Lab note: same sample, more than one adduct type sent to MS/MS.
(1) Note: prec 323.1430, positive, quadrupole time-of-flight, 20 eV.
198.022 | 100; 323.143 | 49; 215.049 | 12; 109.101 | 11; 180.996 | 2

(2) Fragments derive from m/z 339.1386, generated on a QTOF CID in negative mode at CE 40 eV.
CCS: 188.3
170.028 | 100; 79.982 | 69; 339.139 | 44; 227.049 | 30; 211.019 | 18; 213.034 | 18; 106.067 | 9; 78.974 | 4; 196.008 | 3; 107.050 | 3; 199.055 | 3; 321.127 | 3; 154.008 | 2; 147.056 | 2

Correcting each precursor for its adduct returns 340.1463 from 323.1430 as [M+H-H2O]+; 340.1459 from 339.1386 as [M-H]-.
State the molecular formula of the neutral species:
C16H24N2O4S
Fragmentation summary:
from the [M-H]- precursor, 227.049 C9H11N2O3S-, 213.034 C8H9N2O3S-, 170.028 C7H8NO2S-, 106.067 C7H8N-, 79.982 H2NO2S-
Propose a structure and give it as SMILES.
Cc1c(C(=O)NCC2(O)CCCCCC2)cccc1S(N)(=O)=O
